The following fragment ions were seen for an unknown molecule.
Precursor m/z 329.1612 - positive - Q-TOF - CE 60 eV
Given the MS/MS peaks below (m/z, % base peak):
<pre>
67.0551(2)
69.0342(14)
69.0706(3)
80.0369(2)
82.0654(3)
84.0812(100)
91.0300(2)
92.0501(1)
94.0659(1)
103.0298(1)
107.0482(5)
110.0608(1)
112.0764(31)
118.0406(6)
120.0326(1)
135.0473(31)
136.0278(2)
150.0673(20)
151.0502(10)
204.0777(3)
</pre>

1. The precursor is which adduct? [M+H]+
2. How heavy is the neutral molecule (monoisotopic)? 328.1535
3. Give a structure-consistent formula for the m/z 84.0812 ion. C5H10N+
4. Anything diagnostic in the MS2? 84.0812 = tetrahydropyridinium (piperidine type)
5. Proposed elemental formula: C17H20N4O3
6. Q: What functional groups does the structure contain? amide, methoxy, pyridine, piperidine
7. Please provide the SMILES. COc1ccc(-c2noc(C3CCCN(C(=O)C4CC4)C3)n2)cn1
